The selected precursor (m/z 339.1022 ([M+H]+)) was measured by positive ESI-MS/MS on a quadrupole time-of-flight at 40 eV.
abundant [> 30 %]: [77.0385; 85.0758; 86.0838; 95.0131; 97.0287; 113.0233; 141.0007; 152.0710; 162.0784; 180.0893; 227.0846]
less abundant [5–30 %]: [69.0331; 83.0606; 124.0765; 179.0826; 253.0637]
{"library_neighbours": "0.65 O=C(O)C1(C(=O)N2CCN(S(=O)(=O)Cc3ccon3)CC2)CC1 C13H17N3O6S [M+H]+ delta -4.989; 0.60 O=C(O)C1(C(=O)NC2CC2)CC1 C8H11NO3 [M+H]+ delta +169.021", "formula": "C15H18N2O5S", "fragments": "152.0710 C8H10NO2+; 113.0233 C5H5O3+; 95.0131 C5H3O2+", "rdbe": "8", "smiles": "O=C(O)C1(C(=O)N2CCN(S(=O)(=O)c3ccccc3)CC2)CC1"}
